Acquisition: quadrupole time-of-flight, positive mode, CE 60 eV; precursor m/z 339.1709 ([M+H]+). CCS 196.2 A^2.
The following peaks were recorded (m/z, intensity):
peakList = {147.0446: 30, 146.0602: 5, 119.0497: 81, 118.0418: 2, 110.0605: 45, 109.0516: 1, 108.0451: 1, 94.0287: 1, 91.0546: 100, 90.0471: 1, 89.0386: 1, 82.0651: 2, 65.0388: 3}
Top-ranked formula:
C20H22N2O3
Give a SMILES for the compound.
c1cc(C(=O)N2CCC(Oc3ccncc3C)CC2)cc2c1COC2
Compound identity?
4-{[1-(1,3-dihydro-2-benzofuran-5-carbonyl)piperidin-4-yl]oxy}-3-methylpyridine
